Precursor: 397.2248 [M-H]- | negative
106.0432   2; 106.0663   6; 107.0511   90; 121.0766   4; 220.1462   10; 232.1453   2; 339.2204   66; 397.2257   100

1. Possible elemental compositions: C14H32ClFN8O2 (0.0 ppm), C22H30N4O3 (+0.7 ppm), C16H36Cl2N6O (-1.7 ppm), C18H34N6S2 (+8.6 ppm), C27H30N2O (-9.4 ppm); 59 CHNOPSFCl formulas within 10 ppm
2. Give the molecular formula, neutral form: C22H30N4O3
3. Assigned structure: c1(OCC(=O)NCC2CC(=O)N(C(C)(C)C)C2c2cnn(C)c2)ccccc1C
4. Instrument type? Bruker timsTOF Pro 2
5. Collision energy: 20/40/60 eV combined
6. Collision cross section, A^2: 194.8
